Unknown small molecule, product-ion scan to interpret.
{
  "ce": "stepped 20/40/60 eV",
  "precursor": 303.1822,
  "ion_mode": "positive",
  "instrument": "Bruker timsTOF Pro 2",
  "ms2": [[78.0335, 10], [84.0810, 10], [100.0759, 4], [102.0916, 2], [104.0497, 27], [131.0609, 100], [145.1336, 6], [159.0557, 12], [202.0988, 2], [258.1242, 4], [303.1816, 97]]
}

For [M+H]+ the neutral molecule weighs 303.1822 - 1.0073 = 302.1749.
16 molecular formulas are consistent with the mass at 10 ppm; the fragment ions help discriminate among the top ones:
C9H22N10S -0.1 ppm, 30%
C16H22N4O2 +2.1 ppm, 100%
C9H19FN10O +7.2 ppm, 36%
Best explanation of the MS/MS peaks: C16H22N4O2 (+2.1 ppm, RDBE 8).
Main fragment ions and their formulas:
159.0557 C9H7N2O+, loss of C7H16N2O
145.1336 C7H17N2O+, loss of C9H6N2O
131.0609 C8H7N2+, loss of C8H16N2O2
84.0810 C5H10N+, loss of C11H13N3O2
78.0335 C5H4N+, loss of C11H19N3O2
The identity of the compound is CN(C)CC1CN(C(=O)Cc2cnn3ccccc23)CCO1, formula C16H22N4O2.
